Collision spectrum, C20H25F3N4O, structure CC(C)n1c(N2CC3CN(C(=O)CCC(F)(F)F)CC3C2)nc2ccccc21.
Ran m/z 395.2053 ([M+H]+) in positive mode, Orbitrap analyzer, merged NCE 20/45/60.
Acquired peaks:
peaks <- data.frame(mz = c(96.081, 97.045, 113.040, 119.060, 123.035, 125.021, 134.071, 141.034, 146.071, 152.068, 189.001, 207.012, 229.145, 286.091, 353.158, 395.205),
  intensity = c(3, 20, 6, 5, 5, 3, 3, 7, 6, 5, 4, 14, 34, 60, 100, 82))
